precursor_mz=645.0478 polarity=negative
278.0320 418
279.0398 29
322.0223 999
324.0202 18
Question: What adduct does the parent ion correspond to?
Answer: [2M-H]-
Question: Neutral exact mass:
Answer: 323.0286
Question: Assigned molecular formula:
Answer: C14H13NO4S2
Question: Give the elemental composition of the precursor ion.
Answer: C28H25N2O8S4-
Question: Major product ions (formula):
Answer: 322.0223 C14H12NO4S2-, 278.0320 C13H12NO2S2-
Question: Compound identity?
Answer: 5-[({4H,6H,7H-thieno[3,2-c]pyran-2-yl}formamido)methyl]thiophene-2-carboxylic acid
Question: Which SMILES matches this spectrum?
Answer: O=C(O)c1ccc(CNC(=O)c2cc3c(s2)CCOC3)s1
Question: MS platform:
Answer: Bruker timsTOF Pro 2
Question: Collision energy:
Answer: 20 eV
Question: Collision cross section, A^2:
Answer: 240.0
